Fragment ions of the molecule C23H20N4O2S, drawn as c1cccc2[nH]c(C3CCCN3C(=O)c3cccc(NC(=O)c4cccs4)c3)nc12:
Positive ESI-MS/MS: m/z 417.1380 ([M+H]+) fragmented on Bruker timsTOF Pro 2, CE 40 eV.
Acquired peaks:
110.990  7
119.061  4
156.068  4
169.053  5
170.060  3
171.092  100
184.022  5
202.032  5
230.028  100
232.025  6
Collision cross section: 198.0
